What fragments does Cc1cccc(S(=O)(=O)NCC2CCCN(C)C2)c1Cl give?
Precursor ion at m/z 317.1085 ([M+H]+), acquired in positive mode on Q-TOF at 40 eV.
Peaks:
84.082 23 C5H10N+
96.082 97 C6H10N+
110.097 23 C7H12N+
111.105 33 C7H13N+
112.113 64 C7H14N+
125.016 83 C7H6Cl+
188.978 63 C7H6ClO2S+
317.110 100 C14H22ClN2O2S+
CCS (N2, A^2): 176.1
